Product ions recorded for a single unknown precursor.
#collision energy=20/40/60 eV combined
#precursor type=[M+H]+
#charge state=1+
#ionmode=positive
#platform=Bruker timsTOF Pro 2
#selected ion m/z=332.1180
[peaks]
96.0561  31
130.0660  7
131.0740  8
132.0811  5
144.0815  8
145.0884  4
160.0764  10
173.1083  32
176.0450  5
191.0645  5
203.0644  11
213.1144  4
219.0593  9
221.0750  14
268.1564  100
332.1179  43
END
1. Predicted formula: C15H17N5O2S
2. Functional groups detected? sulfone; benzene ring; imidazole
3. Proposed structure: c1(CS(=O)(=O)c2nccn2-c2cc(C)cc(C)c2)ncnn1C
